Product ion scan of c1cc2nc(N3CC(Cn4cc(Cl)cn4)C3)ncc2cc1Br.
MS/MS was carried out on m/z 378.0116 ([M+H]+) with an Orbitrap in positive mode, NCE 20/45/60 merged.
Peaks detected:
strong (>30%): 235.9818 276.0132 378.0113
medium (5-30%): 115.0056 155.0369 208.9710 224.9659
weak (<5%): 157.0634 206.9555 211.9707
